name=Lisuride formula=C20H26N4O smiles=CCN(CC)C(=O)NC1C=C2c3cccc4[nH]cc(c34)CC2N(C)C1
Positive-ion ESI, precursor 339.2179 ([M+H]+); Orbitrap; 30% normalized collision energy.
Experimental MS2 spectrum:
180.081	3
192.081	10
194.096	2
221.107	19
223.123	100
266.129	3
